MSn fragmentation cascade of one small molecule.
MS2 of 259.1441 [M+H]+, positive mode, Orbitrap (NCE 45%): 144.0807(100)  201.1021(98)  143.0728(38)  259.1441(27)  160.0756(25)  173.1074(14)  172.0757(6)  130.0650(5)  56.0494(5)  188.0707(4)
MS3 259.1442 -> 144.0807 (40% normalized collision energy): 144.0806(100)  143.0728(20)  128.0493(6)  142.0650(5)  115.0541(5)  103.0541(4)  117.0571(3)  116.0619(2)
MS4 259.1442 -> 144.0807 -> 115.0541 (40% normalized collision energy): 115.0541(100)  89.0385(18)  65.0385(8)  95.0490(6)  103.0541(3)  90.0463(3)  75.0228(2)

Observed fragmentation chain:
C15H19N2O2+ -(C5H9NO2)-> C10H10N+ -(CH3N)-> C9H7+
FORMULA	C15H18N2O2
SMILES	Cc1cc(C(=O)N(C)C(C)CO)c2ccccc2n1
